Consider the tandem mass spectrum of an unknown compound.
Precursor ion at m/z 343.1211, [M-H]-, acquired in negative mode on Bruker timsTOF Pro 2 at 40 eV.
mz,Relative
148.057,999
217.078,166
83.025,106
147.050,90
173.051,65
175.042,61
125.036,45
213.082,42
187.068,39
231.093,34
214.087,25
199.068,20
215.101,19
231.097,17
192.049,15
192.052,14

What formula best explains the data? C17H17FN4O3. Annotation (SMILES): Cc1nnc(C2CN(C(=O)c3cc4c(C)cc(F)cc4[nH]3)CCO2)o1.
